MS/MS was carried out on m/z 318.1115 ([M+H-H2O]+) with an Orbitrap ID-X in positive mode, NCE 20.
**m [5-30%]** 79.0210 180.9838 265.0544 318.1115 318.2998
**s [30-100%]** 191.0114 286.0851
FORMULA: C15H17F4NO3
SMILES: COCC1(O)CCN(C(=O)c2cc(C(F)(F)F)ccc2F)CC1
